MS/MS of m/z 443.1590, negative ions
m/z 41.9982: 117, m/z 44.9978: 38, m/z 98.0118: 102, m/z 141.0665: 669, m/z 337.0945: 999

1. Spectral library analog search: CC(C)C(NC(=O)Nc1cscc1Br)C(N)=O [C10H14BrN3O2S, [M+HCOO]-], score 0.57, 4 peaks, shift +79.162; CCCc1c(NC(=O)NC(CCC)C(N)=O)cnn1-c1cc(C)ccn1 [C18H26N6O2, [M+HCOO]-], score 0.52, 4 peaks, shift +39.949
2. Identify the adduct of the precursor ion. [M+HCOO]-
3. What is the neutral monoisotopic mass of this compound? 398.1608
4. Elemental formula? C19H27ClN2O5
5. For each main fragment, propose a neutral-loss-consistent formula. 337.0945 C16H18ClN2O4-; 141.0665 C6H9N2O2-; 41.9982 CNO-
6. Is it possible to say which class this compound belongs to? Hybrid peptides
7. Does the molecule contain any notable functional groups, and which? ester, amide, methoxy, carbamate, benzene ring, aryl chloride
8. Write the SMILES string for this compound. O=C(NC(CC(=O)OC)c1ccc(Cl)cc1)C(NC(=O)OC(C)C)C(C)C
9. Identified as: (S,S)-Valifenalate
10. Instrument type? Orbitrap ID-X
11. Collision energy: merged NCE 15/20/60
